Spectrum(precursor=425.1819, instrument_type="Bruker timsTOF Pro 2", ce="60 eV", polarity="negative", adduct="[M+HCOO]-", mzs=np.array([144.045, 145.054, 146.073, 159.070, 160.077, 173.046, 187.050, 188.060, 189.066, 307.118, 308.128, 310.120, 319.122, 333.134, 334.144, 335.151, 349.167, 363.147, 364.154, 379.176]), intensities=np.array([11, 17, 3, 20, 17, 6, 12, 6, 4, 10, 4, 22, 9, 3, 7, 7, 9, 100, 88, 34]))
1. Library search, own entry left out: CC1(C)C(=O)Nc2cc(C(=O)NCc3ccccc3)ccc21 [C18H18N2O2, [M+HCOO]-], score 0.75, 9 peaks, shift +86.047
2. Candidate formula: C21H24N4O3
3. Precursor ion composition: C22H25N4O5-
4. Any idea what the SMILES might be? CC1(C)C(=O)Nc2cc(C(=O)NCc3cccc(N4CCOCC4)n3)ccc21
